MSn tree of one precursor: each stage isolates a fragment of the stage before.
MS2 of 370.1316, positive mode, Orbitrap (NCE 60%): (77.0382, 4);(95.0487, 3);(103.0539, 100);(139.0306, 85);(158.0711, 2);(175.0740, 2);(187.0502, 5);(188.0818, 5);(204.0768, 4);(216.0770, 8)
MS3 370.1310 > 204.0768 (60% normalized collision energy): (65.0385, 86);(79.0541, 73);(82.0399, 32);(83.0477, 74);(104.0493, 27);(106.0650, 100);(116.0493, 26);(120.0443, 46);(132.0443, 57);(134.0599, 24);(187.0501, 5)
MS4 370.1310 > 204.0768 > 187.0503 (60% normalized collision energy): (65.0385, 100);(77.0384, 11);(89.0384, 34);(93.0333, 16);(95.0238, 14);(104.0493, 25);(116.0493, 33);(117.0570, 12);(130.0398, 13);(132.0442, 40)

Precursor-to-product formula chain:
C20H21ClN3O2+ -(C10H11Cl)-> C10H10N3O2+ -(H3N)-> C10H7N2O2+
Adduct: [M+H]+
Formula: C20H20ClN3O2
Smiles: CCOc1ccccc1-n1ccnc(NCCc2ccc(Cl)cc2)c1=O
